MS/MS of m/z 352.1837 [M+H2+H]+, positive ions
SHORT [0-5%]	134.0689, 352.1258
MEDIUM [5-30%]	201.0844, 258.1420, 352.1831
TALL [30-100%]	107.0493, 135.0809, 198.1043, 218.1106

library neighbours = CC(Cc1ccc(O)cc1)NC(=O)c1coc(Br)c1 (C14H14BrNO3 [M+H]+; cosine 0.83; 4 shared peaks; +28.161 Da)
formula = C18H21F2N3O2
fragments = 258.1420 C12H18F2N3O+; 218.1106 C9H14F2N3O+; 201.0844 C9H11F2N2O+; 198.1043 C9H13FN3O+; 135.0809 C9H11O+; 107.0493 C7H7O+
smiles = CC(C)Cn1ncc(C(=O)NC2CCOc3ccccc32)c1C(F)F
instrument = Bruker timsTOF Pro 2
collision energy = 20 eV
ccs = 181.8
